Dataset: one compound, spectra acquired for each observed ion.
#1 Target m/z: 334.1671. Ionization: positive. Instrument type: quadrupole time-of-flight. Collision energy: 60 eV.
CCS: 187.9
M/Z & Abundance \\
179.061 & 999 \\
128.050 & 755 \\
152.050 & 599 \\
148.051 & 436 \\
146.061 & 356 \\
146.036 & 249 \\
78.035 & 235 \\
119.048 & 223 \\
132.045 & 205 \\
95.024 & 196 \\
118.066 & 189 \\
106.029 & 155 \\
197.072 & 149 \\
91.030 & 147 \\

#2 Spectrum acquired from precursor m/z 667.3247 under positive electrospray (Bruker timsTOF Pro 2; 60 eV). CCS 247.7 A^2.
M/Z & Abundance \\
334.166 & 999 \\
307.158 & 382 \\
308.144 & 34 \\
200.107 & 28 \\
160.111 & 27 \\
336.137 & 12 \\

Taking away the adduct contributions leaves 333.1598 from 334.1671 as [M+H]+, 333.1587 from 667.3247 as [2M+H]+.
Give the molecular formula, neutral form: C19H19N5O
Peak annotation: from the [2M+H]+ precursor, 334.166 C19H20N5O+
Any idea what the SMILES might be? CC1CCCN(C(=O)c2ccc(-n3cncn3)nc2)c2ccccc21
